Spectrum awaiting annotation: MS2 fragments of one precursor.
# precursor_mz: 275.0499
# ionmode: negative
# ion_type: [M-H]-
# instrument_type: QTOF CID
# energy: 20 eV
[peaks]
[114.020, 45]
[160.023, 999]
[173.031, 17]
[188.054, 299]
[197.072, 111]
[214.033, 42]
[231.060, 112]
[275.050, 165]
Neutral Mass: 276.0569
Precursor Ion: C13H11N2O3S-
Fragments: 231.060 C12H11N2OS-; 214.033 C12H8NOS-; 160.023 C9H6NS-; 114.020 C4H4NO3-
Neutral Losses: CO2 (carbon dioxide) to 231.060
Formula: C13H12N2O3S
Rdbe: 9
Groups: carboxylic acid; amide; pyridine; thiophene
Smiles: CC(NC(=O)c1ccc(-c2cccnc2)s1)C(=O)O
